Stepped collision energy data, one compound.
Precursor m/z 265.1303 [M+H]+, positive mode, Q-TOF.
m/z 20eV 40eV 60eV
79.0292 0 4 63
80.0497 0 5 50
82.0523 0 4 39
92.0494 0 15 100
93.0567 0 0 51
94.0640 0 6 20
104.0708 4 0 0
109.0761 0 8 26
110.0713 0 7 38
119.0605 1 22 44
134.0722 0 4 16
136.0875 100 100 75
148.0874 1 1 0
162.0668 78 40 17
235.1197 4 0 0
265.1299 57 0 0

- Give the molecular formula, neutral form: C12H16N4O3
- Annotated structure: O=C(NCC1COCO1)Nc1ccc(C2CC2)nn1
